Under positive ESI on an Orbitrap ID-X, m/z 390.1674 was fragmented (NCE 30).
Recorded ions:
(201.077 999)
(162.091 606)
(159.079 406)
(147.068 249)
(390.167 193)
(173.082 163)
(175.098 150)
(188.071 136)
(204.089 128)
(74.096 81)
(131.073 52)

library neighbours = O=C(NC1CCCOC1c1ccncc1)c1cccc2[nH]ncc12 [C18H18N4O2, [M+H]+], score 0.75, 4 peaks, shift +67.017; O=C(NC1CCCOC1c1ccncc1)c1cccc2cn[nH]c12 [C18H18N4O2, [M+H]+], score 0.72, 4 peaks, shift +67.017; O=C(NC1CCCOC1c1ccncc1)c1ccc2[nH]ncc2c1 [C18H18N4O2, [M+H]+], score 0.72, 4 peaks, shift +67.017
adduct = [M+H]+
neutral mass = 389.1600
candidate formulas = C20H19N7O2 (+0.3 ppm), C18H29FNO3PS (+2.9 ppm), C15H27F4N3S2 (+4.8 ppm); 49 CHNOPSFCl formulas within 5 ppm
formula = C20H19N7O2
fragments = 201.077 C10H9N4O+; 175.098 C9H11N4+; 173.082 C9H9N4+; 159.079 C9H9N3+
smiles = COc1ccc(-n2nnc(C(=O)NCc3ccnc(-n4ccnc4)c3)c2C)cc1
